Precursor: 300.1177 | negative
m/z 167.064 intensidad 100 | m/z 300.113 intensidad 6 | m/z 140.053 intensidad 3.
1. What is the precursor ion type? [M-H]-
2. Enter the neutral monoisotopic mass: 301.1249
3. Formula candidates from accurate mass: C16H19N3OS (+0.3 ppm), C11H22F2NO4P (-1.6 ppm), C12H22ClF2NO3 (-2.2 ppm), C11H14F3N7 (-4.3 ppm), C10H22Cl2FN5 (+4.5 ppm); 13 CHNOPSFCl formulas within 5 ppm
4. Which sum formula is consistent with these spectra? C16H19N3OS
5. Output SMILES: Cc1ccc(NC(=O)Nc2nc3c(s2)CC(C)CC3)cc1
6. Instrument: Orbitrap ID-X
7. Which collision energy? NCE 30%
